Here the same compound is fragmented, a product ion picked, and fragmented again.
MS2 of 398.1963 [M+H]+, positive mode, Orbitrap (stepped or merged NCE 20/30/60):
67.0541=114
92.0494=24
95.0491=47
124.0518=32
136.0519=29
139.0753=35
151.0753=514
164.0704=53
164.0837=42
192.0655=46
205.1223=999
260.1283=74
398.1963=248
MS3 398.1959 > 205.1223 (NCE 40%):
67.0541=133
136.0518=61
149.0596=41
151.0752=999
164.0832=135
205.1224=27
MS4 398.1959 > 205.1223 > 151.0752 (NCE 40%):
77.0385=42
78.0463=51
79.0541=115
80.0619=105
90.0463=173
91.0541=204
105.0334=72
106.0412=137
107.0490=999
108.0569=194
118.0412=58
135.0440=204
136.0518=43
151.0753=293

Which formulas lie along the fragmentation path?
C23H28NO5+ -(C10H11NO3)-> C13H17O2+ -(C4H6)-> C9H11O2+
{"formula": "C23H27NO5", "smiles": "CCOC(=O)c1ccc(NC(=O)C2(c3ccc(OC)c(OC)c3)CCCC2)cc1", "name": "ethyl 4-({[1-(3,4-dimethoxyphenyl)cyclopentyl]carbonyl}amino)benzoate"}
